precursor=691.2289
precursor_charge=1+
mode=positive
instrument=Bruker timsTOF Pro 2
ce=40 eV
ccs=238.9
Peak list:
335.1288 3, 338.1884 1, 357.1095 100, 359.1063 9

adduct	[2M+Na]+
formula	C16H19ClN4O2
